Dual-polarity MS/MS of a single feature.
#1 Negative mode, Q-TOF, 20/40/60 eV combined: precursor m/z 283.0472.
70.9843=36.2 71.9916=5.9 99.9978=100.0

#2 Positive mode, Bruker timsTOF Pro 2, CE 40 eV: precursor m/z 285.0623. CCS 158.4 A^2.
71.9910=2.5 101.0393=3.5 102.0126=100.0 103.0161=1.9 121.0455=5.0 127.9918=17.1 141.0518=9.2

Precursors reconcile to 284.0545 from 283.0472 as [M-H]-; 284.0550 from 285.0623 as [M+H]+.
FORMULA	C11H10F2N4OS
FRAGMENTS	from the [M-H]- precursor, 99.9978 C2H2N3S-
SMILES	O=C(NCCc1cc(F)cc(F)c1)Nc1cnns1
